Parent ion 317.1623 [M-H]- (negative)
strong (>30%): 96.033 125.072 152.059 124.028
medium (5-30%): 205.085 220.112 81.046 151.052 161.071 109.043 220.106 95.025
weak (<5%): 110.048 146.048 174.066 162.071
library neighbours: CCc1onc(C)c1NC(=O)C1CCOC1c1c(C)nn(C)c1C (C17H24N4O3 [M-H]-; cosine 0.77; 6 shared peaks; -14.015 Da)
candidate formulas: C16H22N4O3 (+1.2 ppm), C13H23FN4O4 (-2.4 ppm), C11H23ClN8O (+3.9 ppm), C16H27FO3S (+9.7 ppm); 24 CHNOPSFCl formulas within 10 ppm
formula: C16H22N4O3
precursor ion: C16H21N4O3-
fragments: 161.071 C9H9N2O-, 152.059 C7H8N2O2-, 151.052 C7H7N2O2-, 125.072 C6H9N2O-, 124.028 C5H4N2O2-, 96.033 C4H4N2O-, 95.025 C4H3N2O-, 81.046 C4H5N2-
smiles: CCc1onc(C)c1NC(=O)C1CCCOC1c1cnn(C)c1
name: (2R,3R)-N-(5-ethyl-3-methyl-1,2-oxazol-4-yl)-2-(1-methyl-1H-pyrazol-4-yl)oxane-3-carboxamide
instrument: Bruker timsTOF Pro 2
collision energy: 40 eV
ccs: 177.3
